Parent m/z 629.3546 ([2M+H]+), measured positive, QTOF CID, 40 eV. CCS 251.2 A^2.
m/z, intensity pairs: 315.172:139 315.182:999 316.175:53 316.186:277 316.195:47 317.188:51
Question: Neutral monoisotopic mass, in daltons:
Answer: 314.1743
Question: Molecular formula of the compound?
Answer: C17H22N4O2
Question: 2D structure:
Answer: CCc1cnccc1CNC(=O)C1CCCOC1c1cn[nH]c1
Question: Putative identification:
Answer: (2R,3R)-N-[(3-ethylpyridin-4-yl)methyl]-2-(1H-pyrazol-4-yl)oxane-3-carboxamide
